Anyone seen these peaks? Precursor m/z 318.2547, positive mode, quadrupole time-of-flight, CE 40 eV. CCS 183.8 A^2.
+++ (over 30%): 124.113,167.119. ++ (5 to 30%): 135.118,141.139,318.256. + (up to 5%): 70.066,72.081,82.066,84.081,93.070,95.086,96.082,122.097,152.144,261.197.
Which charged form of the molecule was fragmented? [M+H]+
Which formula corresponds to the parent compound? C19H31N3O
Can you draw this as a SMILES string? O=C(NC1CCN(C2CC2)CC1)NC1C2CC3CC(C2)CC1C3
